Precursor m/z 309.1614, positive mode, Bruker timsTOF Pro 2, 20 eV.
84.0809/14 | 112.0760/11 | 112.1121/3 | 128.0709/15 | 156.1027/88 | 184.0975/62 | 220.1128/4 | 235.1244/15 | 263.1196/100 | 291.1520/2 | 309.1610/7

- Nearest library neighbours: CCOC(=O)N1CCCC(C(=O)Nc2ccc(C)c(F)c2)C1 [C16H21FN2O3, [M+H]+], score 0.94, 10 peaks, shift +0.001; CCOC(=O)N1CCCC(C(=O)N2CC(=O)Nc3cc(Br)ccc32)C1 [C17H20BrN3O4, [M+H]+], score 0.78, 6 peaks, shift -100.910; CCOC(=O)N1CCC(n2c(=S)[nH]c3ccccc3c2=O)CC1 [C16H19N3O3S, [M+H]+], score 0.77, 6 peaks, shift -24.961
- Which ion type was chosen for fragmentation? [M+H]+
- Formulas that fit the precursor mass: C9H21FN8OS (-0.6 ppm), C16H21FN2O3 (+1.6 ppm), C14H23F3N2S (+2.3 ppm), C11H22ClFN6O (+4.4 ppm), C13H25FN2O3S (-9.3 ppm); 26 CHNOPSFCl formulas within 10 ppm
- Predicted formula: C16H21FN2O3
- What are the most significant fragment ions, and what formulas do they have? 263.1196 C14H16FN2O2+, 235.1244 C13H16FN2O+, 220.1128 C13H15FNO+, 184.0975 C9H14NO3+, 156.1027 C8H14NO2+, 128.0709 C6H10NO2+, 112.0760 C6H10NO+, 84.0809 C5H10N+
- DBE: 7
- SMILES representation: CCOC(=O)N1CCCC(C(=O)Nc2ccc(C)cc2F)C1
- Identify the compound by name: ethyl 3-[(2-fluoro-4-methylphenyl)carbamoyl]piperidine-1-carboxylate
